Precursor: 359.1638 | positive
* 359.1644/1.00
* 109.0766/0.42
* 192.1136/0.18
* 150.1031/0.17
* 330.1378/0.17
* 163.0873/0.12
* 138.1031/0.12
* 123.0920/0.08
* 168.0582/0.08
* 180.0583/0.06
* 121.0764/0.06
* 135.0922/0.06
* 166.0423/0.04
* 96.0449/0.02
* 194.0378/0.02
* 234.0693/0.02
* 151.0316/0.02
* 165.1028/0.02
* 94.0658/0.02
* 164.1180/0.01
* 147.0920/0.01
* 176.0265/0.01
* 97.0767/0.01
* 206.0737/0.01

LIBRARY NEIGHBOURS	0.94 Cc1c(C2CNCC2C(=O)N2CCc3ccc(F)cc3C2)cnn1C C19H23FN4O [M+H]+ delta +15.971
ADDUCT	[M+H]+
NEUTRAL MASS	358.1560
CANDIDATE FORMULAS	C19H23ClN4O (+1.4 ppm), C11H27ClN6O3S (+3.2 ppm), C15H31ClO5S (-4.3 ppm), C12H25F2N4O4P (-4.5 ppm), C13H28Cl2N4O3 (+7.5 ppm); 74 CHNOPSFCl formulas within 10 ppm
FORMULA	C19H23ClN4O
PRECURSOR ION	C19H24ClN4O+
FRAGMENTS	192.1136 C10H14N3O+; 150.1031 C8H12N3+; 109.0766 C6H9N2+
GROUPS	amide, secondary amine, benzene ring, pyrrolidine, pyrazole, aryl chloride
SMILES	Cc1c(C2CNCC2C(=O)N2CCc3cc(Cl)ccc3C2)cnn1C
INSTRUMENT	Bruker timsTOF Pro 2
COLLISION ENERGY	stepped 20/40/60 eV
CCS	191.1
